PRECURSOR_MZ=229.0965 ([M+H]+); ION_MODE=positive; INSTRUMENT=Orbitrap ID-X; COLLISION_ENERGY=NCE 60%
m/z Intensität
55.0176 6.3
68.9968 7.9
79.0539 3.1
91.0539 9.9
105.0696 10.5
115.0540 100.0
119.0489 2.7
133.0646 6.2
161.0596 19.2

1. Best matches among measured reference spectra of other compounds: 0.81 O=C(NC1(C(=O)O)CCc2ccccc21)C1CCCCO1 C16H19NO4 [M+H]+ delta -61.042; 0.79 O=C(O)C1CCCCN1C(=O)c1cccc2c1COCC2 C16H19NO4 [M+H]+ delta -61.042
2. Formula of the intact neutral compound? C13H12N2O2
3. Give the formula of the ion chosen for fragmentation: C13H13N2O2+
4. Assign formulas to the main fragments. 161.0596 C10H9O2+, 133.0646 C9H9O+, 115.0540 C9H7+, 105.0696 C8H9+, 91.0539 C7H7+, 79.0539 C6H7+, 68.9968 C3HO2+, 55.0176 C3H3O+
5. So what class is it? Cinnamic acids
6. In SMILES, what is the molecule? O=C(O)C=Cc1ccc(Cn2ccnc2)cc1
7. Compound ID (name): ozagrel
